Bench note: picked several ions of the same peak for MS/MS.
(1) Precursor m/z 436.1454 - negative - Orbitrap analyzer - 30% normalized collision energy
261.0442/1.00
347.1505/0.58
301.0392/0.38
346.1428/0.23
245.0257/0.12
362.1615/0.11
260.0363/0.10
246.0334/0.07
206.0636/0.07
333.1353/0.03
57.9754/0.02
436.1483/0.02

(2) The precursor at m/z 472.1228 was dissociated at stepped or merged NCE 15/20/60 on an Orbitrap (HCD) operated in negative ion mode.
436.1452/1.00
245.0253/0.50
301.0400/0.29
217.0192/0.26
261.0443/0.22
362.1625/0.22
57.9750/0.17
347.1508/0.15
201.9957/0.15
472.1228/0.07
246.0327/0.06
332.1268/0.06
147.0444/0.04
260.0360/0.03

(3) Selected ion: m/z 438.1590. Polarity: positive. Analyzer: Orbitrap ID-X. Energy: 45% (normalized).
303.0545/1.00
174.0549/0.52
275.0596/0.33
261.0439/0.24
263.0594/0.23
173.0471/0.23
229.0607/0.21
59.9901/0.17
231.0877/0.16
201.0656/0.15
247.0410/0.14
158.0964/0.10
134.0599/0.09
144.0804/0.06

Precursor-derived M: 437.1527 from 436.1454 as [M-H]-; 437.1534 from 472.1228 as [M+Cl]-; 437.1517 from 438.1590 as [M+H]+.
FORMULA	C22H23N5O3S
FRAGMENTS	from the [M+Cl]- precursor, 436.1452 C22H22N5O3S-, 301.0400 C13H9N4O3S-, 217.0192 C9H5N4OS-, 57.9750 CNS-
SMILES	COc1cccc2cc(-c3nnc(SCC(=O)Nc4ccccc4C(C)C)n3N)oc12
NAME	2-{[4-amino-5-(7-methoxy-1-benzofuran-2-yl)-4H-1,2,4-triazol-3-yl]sulfanyl}-N-[2-(propan-2-yl)phenyl]acetamide
